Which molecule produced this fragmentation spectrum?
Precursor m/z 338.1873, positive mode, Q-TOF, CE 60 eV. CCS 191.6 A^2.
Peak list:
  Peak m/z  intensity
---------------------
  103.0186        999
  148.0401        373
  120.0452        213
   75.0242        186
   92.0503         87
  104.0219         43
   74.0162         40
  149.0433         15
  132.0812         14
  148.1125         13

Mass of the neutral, [M+H]+ basis: 338.1873 - 1.0073 = 337.1800 Da
Accurate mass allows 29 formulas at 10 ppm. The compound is C20H23N3O2 (+3.0 ppm, 11 rings plus double bonds).
The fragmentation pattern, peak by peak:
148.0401 C8H6NO2+, loss of C12H18N2
120.0452 C7H6NO+, loss of C13H18N2O
103.0186 C7H3O+, loss of C13H21N3O
92.0503 C6H6N+, loss of C14H18N2O2
75.0242 C6H3+, loss of C14H21N3O2
74.0162 C6H2+, loss of C14H22N3O2
Cleaved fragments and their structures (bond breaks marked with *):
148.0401 *C(=O)c1ccc(C(N)=O)cc1
120.0452 *c1ccc(C(N)=O)cc1
75.0242 *c1ccc(*)cc1
74.0162 *c1ccc(*)cc1
Final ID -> Cc1cccc(N2CCN(C(=O)c3ccc(C(N)=O)cc3)CC2)c1C | C20H23N3O2
